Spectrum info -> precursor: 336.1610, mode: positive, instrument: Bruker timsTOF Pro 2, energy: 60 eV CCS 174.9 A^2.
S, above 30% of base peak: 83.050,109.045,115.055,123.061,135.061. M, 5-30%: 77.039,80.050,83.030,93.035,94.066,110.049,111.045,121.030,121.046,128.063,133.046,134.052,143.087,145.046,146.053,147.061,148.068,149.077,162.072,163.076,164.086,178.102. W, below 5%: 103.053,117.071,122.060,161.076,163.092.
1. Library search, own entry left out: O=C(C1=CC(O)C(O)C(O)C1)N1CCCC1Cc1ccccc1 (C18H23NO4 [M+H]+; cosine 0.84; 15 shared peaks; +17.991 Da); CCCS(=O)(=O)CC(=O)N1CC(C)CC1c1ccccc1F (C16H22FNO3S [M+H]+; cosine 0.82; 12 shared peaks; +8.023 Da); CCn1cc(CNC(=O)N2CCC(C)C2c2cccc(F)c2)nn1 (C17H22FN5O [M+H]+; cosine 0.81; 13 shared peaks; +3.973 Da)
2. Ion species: [M+H]+
3. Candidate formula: C18H22FNO4
4. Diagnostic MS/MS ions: 109.045 = fluorobenzyl
5. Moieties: amide; alcohol; benzene ring; pyrrolidine; aryl fluoride
6. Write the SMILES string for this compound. CC1CCN(C(=O)C2=CC(O)C(O)C(O)C2)C1c1cccc(F)c1
